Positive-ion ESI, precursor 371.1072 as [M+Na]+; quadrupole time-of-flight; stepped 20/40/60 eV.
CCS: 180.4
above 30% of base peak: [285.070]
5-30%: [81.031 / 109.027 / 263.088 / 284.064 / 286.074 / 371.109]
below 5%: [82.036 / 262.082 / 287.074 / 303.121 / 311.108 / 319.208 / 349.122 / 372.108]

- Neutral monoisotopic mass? 348.1173
- formula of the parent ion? C19H18F2NaO4+
- Annotate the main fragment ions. 285.070 C15H12F2NaO2+, 284.064 C17H10F2O2+, 81.031 C3H6NaO+
- m/z 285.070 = C15H12F2NaO2+
- Neutral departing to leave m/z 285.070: C4H6O2
- Top-ranked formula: C19H18F2O4
- double_bond_equivalents: 10
- Detected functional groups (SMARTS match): carboxylic acid, benzene ring
- Translate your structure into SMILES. CC(C)(Oc1cc2c(cc1-c1cccc(C(F)F)c1)CCO2)C(=O)O
